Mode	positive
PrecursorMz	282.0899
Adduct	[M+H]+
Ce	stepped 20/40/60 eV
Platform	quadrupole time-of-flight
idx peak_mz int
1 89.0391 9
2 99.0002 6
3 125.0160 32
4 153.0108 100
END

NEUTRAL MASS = 281.0819
PRECURSOR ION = C14H17ClNO3+
FRAGMENTS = 153.0108 C8H6ClO+; 125.0160 C7H6Cl+; 89.0391 C7H5+
FORMULA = C14H16ClNO3
SMILES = Cc1ccc(C(=O)N(CCC(=O)O)C2CC2)c(Cl)c1
